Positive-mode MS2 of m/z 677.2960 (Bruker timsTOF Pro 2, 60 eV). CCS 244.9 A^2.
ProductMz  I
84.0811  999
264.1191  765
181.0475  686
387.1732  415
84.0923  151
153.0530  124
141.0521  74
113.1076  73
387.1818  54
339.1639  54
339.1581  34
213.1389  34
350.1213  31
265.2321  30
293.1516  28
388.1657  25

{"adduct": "[2M+H]+", "neutral_mass": "338.1442", "formula": "C17H20F2N2O3", "fragments": "113.1076 C6H13N2+, 84.0923 C6H12+, 84.0811 C5H10N+", "rdbe": "8", "groups": "carboxylic acid, amide, secondary amine, benzene ring, pyrrolidine, aryl fluoride", "smiles": "OC(=O)CNC1(C)CCN(C(=O)C2CC2c2ccc(F)cc2F)C1"}
